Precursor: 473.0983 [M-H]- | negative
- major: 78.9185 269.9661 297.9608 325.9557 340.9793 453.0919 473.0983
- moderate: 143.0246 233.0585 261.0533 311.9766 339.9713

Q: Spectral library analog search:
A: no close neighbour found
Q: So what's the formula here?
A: C22H24BrFN4O2
Q: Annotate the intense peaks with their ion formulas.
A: 453.0919 C22H22BrN4O2-; 340.9793 C15H8BrN3O2-; 78.9185 Br-
Q: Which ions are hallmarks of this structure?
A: 78.9185 = bromide
Q: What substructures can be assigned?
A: methoxy; tertiary amine; aniline nitrogen; benzene ring; piperidine; pyrimidine; aryl fluoride
Q: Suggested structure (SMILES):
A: COc1cc2c(Nc3ccc(Br)cc3F)ncnc2cc1OCC1CCN(C)CC1
Q: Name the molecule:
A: Vandetanib
Q: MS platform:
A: Orbitrap ID-X, MSn scans merged into one pseudo-MS2
Q: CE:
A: stepped or merged NCE 20/30/40/60
